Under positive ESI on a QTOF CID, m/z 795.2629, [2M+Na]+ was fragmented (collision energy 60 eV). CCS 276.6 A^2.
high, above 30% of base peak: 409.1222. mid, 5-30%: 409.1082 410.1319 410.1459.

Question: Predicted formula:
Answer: C17H18F4N4O2
